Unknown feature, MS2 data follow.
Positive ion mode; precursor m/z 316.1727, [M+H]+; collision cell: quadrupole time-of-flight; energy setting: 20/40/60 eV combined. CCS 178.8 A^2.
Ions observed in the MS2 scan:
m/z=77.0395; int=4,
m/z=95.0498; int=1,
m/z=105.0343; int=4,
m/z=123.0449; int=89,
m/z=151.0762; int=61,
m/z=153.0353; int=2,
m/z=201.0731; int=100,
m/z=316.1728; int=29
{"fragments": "201.0731 C10H11F2O2+", "formula": "C16H23F2NO3", "groups": "alcohol, secondary amine, benzene ring", "name": "[(1R,3S)-3-({[4-(difluoromethoxy)-3-ethoxyphenyl]methyl}amino)cyclopentyl]methanol", "smiles": "C1CC(NCc2ccc(OC(F)F)c(OCC)c2)CC1CO"}
